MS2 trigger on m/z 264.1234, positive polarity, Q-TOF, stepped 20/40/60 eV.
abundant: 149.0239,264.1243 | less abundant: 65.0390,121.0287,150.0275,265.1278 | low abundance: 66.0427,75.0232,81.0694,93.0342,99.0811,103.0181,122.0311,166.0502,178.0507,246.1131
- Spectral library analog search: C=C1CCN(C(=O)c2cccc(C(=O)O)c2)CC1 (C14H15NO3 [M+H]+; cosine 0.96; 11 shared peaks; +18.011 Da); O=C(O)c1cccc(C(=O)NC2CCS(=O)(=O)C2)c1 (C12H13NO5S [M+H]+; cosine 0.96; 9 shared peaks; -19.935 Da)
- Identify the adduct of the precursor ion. [M+H]+
- Formula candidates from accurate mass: C14H17NO4 (+1.4 ppm), C11H18FNO5 (-3.0 ppm), C9H18ClN5O2 (+4.6 ppm), C7H14FN7O3 (+7.3 ppm); 14 CHNOPSFCl formulas within 10 ppm
- Give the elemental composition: C14H17NO4
- Number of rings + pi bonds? 7
- Proposed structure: CC1(CNC(=O)c2ccc(C(=O)O)cc2)CCOC1
